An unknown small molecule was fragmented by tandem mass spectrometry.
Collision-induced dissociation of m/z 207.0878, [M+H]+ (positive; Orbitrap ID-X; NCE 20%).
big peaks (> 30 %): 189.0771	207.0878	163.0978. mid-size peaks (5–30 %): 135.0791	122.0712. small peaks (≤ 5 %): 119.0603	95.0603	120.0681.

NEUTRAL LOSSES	H2O (water) to 189.0771; CO2 (carbon dioxide) to 163.0978
FORMULA	C9H10N4O2
SMILES	Cc1nn(C)c(-n2cccn2)c1C(=O)O
